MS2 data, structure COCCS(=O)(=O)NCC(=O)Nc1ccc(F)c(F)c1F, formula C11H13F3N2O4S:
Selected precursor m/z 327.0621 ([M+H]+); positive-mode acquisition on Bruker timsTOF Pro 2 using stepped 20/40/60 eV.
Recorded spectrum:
(93.997, 90) CH4NO2S+
(120.012, 28) C3H6NO2S+
(120.997, 28) C3H5O3S+
(122.027, 182) C3H8NO2S+
(123.012, 599) C3H7O3S+
(148.038, 56) C6H5F3N+
(152.038, 999) C4H10NO3S+
(267.006, 24) C8H6F3N2O3S+
(327.062, 28) C11H14F3N2O4S+
